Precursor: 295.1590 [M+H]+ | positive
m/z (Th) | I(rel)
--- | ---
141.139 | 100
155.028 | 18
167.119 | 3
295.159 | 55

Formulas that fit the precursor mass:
C14H22N4OS (+1.0 ppm), C12H27N2O2PS (-4.6 ppm), C14H19FN4O2 (+8.6 ppm); 19 CHNOPSFCl formulas within 10 ppm
Top-ranked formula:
C14H22N4OS
Neutral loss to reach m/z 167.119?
C5H8N2S
Any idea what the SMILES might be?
CNc1snc(C)c1C(=O)N1CCC2CCC(C1)N2C
What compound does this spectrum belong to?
N,3-dimethyl-4-{9-methyl-3,9-diazabicyclo[4.2.1]nonane-3-carbonyl}-1,2-thiazol-5-amine
MS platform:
Bruker timsTOF Pro 2
Which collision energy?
20 eV
Collision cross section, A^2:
166.8
